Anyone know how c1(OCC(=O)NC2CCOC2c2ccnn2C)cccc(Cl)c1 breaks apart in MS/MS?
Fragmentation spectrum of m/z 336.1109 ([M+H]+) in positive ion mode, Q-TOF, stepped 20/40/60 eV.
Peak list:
ProductMz,INTENSITY,Annotation
336.1110,100,C16H19ClN3O3+
151.0878,26,
254.0587,26,C12H13ClNO3+
111.0003,18,C6H4Cl+
318.1012,16,C16H17ClN3O2+
141.0109,14,C7H6ClO+
150.1036,8,
162.1036,8,
95.0613,8,C5H7N2+
180.1142,6,
190.0985,6,
83.0612,6,C4H7N2+
